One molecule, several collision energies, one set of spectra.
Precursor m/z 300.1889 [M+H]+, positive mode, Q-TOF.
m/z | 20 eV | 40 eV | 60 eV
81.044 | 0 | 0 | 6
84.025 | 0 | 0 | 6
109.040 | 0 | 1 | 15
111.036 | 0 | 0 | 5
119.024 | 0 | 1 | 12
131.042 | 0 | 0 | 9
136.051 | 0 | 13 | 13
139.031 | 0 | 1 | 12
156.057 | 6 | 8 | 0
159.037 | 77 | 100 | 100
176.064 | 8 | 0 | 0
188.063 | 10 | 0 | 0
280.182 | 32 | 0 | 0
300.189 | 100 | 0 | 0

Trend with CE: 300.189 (C15H24F2N3O+) dominant early, 159.037 (C6H5F2N2O+) dominant late.
Major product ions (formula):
280.182 C15H23FN3O+; 188.063 C7H8F2N3O+; 159.037 C6H5F2N2O+; 139.031 C6H4FN2O+; 136.051 C6H6N3O+; 119.024 C6H3N2O+; 109.040 C5H5N2O+
What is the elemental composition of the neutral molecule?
C15H23F2N3O
Structural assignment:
Cn1ncc(C(=O)N2CC(C)(C)CCC2(C)C)c1C(F)F
